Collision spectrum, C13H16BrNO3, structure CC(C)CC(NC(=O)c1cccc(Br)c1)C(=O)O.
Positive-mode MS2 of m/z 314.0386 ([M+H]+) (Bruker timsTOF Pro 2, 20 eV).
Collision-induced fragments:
<mass_to_charge>268.0337 211.9701 182.9447 154.9500 86.0976</mass_to_charge>
<rel_int>366 21 1000 25 42</rel_int>
<annotation>"C12H15BrNO+" "C8H7BrNO+" "C7H4BrO+" "C6H4Br+" "C5H12N+"</annotation>
CCS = 237.4
